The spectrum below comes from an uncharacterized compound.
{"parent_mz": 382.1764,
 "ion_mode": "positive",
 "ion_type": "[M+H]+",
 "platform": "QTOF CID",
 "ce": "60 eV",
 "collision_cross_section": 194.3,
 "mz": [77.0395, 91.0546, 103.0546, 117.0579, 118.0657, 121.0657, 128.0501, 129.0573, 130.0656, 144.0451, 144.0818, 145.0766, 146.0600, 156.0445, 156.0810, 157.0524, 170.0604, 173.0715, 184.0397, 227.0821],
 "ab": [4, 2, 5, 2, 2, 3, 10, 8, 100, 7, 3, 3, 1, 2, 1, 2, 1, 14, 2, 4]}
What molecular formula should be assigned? C21H23N3O4
Compound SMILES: CCc1ccc(C2COCCN2C(=O)Cn2cc(C(N)=O)c3ccccc32)o1
